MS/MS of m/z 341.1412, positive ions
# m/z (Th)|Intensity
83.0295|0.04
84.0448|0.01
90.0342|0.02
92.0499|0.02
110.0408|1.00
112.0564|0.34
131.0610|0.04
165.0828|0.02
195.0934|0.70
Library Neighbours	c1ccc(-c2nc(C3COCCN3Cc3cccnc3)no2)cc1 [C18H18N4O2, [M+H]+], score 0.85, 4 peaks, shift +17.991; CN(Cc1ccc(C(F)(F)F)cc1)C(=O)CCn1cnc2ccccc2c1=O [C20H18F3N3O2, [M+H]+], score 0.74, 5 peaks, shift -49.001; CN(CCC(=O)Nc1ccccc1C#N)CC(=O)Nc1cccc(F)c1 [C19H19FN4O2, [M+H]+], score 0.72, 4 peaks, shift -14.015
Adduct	[M+H]+
Formula	C18H17FN4O2
Fragments	195.0934 C10H12FN2O+; 112.0564 C6H7FN+; 110.0408 C6H5FN+
Smiles	Fc1cncc(CN2CCOCC2c2nc(-c3ccccc3)no2)c1
Instrument	Bruker timsTOF Pro 2
Collision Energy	40 eV
Ccs	172.9
